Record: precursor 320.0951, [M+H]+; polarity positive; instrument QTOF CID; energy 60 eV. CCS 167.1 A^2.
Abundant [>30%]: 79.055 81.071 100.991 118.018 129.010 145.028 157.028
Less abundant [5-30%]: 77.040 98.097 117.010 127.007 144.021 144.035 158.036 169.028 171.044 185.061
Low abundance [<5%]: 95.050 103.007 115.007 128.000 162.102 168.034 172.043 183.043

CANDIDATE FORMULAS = C8H19ClFN5O3S (-0.9 ppm), C11H18ClN5O2S (+2.7 ppm), C13H15F2NO6 (+3.4 ppm), C17H13N5S (-4.2 ppm), C8H22ClN5O2S2 (-7.9 ppm); 56 CHNOPSFCl formulas within 10 ppm
FORMULA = C11H18ClN5O2S
NAME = N-(2-{[(6-amino-5-chloropyrimidin-4-yl)amino]methyl}cyclopentyl)methanesulfonamide
SMILES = CS(=O)(=O)NC1CCCC1CNc1ncnc(N)c1Cl
